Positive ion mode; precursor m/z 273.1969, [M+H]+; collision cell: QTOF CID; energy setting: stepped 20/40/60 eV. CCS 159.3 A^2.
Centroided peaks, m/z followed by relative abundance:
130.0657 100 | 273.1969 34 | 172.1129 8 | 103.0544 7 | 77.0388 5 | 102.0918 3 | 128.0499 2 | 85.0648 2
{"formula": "C17H24N2O", "name": "N-[4-(1H-indol-3-yl)butan-2-yl]oxan-3-amine", "smiles": "CC(CCc1c[nH]c2ccccc12)NC1CCCOC1"}
